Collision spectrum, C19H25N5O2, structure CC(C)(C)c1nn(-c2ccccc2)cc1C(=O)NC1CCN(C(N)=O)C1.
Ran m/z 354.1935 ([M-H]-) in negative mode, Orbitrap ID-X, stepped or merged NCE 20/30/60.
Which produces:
41.9981 23 CNO-
92.0500 2
111.0558 25 C5H7N2O-
116.0501 6
143.0608 5 C9H7N2-
178.0667 14
199.1233 17 C13H15N2-
311.1872 100 C18H23N4O-
354.1931 8 C19H24N5O2-
